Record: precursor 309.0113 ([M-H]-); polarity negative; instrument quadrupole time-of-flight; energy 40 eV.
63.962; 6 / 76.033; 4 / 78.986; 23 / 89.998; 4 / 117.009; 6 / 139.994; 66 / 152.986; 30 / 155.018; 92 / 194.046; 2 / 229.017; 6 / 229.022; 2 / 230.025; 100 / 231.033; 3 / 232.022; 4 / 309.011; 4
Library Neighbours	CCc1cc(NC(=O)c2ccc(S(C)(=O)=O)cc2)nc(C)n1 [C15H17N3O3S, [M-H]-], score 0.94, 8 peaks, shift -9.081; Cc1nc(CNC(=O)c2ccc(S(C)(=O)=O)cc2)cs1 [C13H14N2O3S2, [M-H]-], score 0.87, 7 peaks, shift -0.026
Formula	C13H11ClN2O3S
Precursor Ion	C13H10ClN2O3S-
Fragments	229.017 C12H6ClN2O-; 155.018 C7H7O2S-; 152.986 C6H2ClN2O-; 117.009 C6HN2O-; 78.986 CH3O2S-; 76.033 C6H4-; 63.962 O2S-
Groups	amide; sulfone; benzene ring; pyridine; aryl chloride
Smiles	CS(=O)(=O)c1ccc(C(=O)Nc2ccc(Cl)cn2)cc1
Name	N-(5-chloropyridin-2-yl)-4-methanesulfonylbenzamide
